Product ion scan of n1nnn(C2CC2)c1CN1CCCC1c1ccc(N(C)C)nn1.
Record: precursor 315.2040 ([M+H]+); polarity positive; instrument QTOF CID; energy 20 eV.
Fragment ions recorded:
above 30% of base peak: 205.146 [C11H17N4+]
5-30%: 315.205 [C15H23N8+]; 176.119 [C10H14N3+]; 177.115 [C9H13N4+]; 174.103 [C10H12N3+]
